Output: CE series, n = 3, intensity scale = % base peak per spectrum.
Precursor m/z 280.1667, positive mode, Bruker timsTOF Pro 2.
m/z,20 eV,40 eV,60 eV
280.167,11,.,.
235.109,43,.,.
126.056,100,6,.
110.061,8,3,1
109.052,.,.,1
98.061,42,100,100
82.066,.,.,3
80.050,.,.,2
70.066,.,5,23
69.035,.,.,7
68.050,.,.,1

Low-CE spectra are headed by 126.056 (C6H8NO2+); high-CE spectra are headed by 98.061 (C5H8NO+).
1. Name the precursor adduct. [M+H]+
2. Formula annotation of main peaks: 235.109 C12H15N2O3+, 126.056 C6H8NO2+, 98.061 C5H8NO+, 70.066 C4H8N+
3. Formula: C14H21N3O3
4. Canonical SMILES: CN(C)C(CNC(=O)CN1CCCC1=O)c1ccco1
